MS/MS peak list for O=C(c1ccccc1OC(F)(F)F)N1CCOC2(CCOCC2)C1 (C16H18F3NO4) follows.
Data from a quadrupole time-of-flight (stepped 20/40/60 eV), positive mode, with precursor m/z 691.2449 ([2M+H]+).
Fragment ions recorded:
strong (>30%): 346.1261 [C16H19F3NO4+]
weak (<5%): 316.1152 [C15H17F3NO3+] 97.0648 [C6H9O+]
Ion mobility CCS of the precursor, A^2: 240.2
